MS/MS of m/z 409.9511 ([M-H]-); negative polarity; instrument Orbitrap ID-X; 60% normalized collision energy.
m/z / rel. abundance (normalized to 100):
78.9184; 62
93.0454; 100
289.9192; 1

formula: C15H15Br2N3O
smiles: CC(C)c1cc(Br)c(NC(=O)Nc2cccnc2)c(Br)c1
